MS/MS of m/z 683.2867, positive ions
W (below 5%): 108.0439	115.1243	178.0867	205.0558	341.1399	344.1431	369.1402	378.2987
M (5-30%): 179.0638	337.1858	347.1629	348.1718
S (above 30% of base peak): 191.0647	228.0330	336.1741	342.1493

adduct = [2M+H]+
formula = C15H23N3O4S
precursor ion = C30H47N6O8S2+
smiles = CNS(=O)(=O)c1cc(C(=O)N2CCN(C)CC2C)ccc1OC
name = 5-(2,4-dimethylpiperazine-1-carbonyl)-2-methoxy-N-methylbenzene-1-sulfonamide
instrument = Bruker timsTOF Pro 2
collision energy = 20/40/60 eV combined
ccs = 256.1
